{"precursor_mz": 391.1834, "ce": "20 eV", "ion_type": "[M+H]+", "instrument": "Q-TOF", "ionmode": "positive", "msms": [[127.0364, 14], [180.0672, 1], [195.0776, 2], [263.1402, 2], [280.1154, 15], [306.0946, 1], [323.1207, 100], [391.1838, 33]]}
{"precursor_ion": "C21H25F2N2O3+", "formula": "C21H24F2N2O3", "rdbe": "10", "groups": "amide, benzene ring, aryl fluoride", "smiles": "Fc1ccc(F)cc1CN(C(=O)c1coc(C2CCOCC2)n1)C1CCCC1", "name": "N-cyclopentyl-N-[(2,5-difluorophenyl)methyl]-2-(oxan-4-yl)-1,3-oxazole-4-carboxamide"}
